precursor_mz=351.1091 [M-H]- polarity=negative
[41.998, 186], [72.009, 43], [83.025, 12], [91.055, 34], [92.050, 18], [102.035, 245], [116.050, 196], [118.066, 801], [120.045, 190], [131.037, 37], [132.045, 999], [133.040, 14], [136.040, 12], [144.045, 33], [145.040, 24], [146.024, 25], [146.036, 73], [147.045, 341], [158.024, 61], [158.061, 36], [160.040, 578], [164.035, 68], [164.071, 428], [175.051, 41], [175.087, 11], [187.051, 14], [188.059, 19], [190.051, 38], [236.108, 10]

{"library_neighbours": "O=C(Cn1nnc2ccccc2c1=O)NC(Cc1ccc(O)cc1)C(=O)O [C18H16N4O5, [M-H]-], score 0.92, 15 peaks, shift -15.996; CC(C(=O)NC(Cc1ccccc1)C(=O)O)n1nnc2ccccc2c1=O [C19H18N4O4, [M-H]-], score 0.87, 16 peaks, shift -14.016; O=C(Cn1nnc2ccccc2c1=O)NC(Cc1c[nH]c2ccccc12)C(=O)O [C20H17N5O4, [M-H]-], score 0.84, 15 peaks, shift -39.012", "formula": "C18H16N4O4", "precursor_ion": "C18H15N4O4-", "name": "(2S)-2-[[2-(4-oxo-1,2,3-benzotriazin-3-yl)acetyl]amino]-3-phenylpropanoic acid", "smiles": "O=C(Cn1nnc2ccccc2c1=O)NC(Cc1ccccc1)C(=O)O", "instrument": "Orbitrap ID-X", "collision_energy": "NCE 30"}
